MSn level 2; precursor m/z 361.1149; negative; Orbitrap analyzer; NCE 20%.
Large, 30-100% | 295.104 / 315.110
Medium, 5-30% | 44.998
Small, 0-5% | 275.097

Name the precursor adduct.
[M+HCOO]-
What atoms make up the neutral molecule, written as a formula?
C13H18F2N4OS
Product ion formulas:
315.110 C13H17F2N4OS-, 295.104 C13H16FN4OS-
So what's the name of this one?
4,4-Difluoro-N-[1-(5-methyl-1,3,4-thiadiazol-2-yl)azetidin-3-yl]cyclohexane-1-carboxamide
Proposed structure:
Cc1nnc(N2CC(NC(=O)C3CCC(F)(F)CC3)C2)s1
